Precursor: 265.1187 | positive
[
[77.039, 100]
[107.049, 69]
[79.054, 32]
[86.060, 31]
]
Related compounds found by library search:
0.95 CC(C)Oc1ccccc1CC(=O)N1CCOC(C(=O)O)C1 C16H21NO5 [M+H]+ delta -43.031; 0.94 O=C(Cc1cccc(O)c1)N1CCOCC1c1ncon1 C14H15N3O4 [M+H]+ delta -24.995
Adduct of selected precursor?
[M+H]+
Formulas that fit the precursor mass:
C13H16N2O4 (+1.6 ppm), C14H12N6 (-3.5 ppm), C7H17N6O3P (+5.5 ppm); 17 CHNOPSFCl formulas within 10 ppm
What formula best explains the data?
C13H16N2O4
Top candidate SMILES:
c1cccc(O)c1CC(=O)N1CCOC(C(N)=O)C1
Instrument:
Bruker timsTOF Pro 2
Collision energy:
60 eV
Collision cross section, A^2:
155.2
